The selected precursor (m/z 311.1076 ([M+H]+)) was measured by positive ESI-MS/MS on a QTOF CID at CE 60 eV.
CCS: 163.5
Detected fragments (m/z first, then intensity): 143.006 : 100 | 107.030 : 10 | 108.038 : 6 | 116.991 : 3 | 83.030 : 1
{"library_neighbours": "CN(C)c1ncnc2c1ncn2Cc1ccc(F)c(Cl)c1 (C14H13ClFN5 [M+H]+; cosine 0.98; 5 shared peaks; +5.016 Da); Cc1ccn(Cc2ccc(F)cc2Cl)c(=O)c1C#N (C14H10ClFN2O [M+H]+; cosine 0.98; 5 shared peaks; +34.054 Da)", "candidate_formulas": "C14H16ClFN4O (+2.1 ppm), C8H18ClF3N4O3 (-5.3 ppm), C19H18O2S (-7.8 ppm), C17H12F2N4 (-8.6 ppm); 53 CHNOPSFCl formulas within 10 ppm", "formula": "C14H16ClFN4O", "smiles": "COC1CC(c2ncn[nH]2)N(Cc2cc(F)ccc2Cl)C1"}
